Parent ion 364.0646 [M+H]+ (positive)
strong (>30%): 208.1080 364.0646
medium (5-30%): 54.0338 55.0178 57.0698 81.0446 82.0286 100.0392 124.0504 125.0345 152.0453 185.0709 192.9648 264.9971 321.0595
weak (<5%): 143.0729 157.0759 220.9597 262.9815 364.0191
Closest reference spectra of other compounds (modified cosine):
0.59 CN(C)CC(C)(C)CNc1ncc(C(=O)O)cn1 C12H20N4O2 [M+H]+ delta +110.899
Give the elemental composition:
C16H18BrN3O2
Fragment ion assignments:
321.0595 C15H18BrN2O+; 264.9971 C11H10BrN2O+; 208.1080 C10H14N3O2+; 192.9648 C9H6Br+; 185.0709 C11H9N2O+; 152.0453 C6H6N3O2+; 125.0345 C5H5N2O2+; 124.0504 C5H6N3O+
Which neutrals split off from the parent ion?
CHNO (isocyanic acid) to 321.0595
Identify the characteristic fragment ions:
57.0698 = butyl cation
How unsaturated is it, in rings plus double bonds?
9
Which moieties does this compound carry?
lactam, urea, benzene ring, aryl bromide
Compound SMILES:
C12=C(CN(CC(C)C)C1=O)NC(=O)NC2c1ccc(Br)cc1
Which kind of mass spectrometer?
Orbitrap ID-X, MSn scans merged into one pseudo-MS2
Collision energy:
NCE 20/40/45/60 merged
